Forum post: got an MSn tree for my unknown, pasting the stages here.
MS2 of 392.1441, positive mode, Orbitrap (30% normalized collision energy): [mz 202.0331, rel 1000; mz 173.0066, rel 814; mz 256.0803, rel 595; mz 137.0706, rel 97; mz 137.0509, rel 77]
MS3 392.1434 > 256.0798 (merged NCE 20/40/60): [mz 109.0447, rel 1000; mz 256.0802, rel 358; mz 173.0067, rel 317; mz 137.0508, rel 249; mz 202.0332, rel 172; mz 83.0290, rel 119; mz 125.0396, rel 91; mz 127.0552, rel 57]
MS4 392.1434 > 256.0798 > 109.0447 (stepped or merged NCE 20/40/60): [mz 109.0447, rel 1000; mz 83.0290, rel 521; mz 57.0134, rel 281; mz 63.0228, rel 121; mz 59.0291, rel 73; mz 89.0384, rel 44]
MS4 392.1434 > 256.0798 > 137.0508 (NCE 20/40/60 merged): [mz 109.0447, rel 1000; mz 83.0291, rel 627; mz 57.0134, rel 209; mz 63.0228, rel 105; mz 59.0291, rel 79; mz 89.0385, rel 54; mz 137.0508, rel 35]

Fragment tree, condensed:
C19H23FN3O3S+ -(C7H8N2O)-> C12H15FNO2S+ -(C5H9NO2S)-> C7H6F+
C19H23FN3O3S+ -(C7H8N2O)-> C12H15FNO2S+ -(C8H4F)-> C4H11NO2S+
{"adduct": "[M+H]+", "formula": "C19H22FN3O3S", "smiles": "Cc1cc(F)ccc1S(=O)(=O)N1CCC(COc2ccc(C3CC3)nn2)C1", "name": "3-cyclopropyl-6-{[1-(4-fluoro-2-methylbenzenesulfonyl)pyrrolidin-3-yl]methoxy}pyridazine"}
